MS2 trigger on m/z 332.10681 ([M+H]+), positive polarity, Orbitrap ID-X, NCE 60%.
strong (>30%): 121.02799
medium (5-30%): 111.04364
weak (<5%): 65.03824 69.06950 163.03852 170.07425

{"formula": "C16H17N3O3S", "smiles": "CC(=O)Oc1cccc(C(=O)Nc2nnc(C3CCCC3)s2)c1", "name": "3-[(5-cyclopentyl-1,3,4-thiadiazol-2-yl)carbamoyl]phenyl acetate"}
